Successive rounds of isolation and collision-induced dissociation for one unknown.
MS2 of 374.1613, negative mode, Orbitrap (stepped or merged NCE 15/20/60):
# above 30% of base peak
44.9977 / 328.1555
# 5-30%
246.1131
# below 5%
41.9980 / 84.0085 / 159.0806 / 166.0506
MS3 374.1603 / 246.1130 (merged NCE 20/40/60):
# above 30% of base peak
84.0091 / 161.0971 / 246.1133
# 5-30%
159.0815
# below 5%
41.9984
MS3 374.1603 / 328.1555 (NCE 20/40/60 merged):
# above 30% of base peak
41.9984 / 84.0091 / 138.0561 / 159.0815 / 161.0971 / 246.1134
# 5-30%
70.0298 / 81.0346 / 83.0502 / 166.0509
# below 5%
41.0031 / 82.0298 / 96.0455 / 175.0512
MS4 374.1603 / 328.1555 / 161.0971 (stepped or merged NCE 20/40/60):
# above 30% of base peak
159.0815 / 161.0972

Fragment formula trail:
C20H24NO6-, minus C6H8O3 gives C14H16NO3-
C20H24NO6-, minus CH2O2 gives C19H22NO4-, minus C8H9NO3 gives C11H13O-
Question: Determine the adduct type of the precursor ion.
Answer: [M+HCOO]-
Question: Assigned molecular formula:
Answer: C19H23NO4
Question: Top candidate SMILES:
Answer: Cc1ccc(C(O)CNC(=O)C2(c3ccccc3)CCOCC2)o1
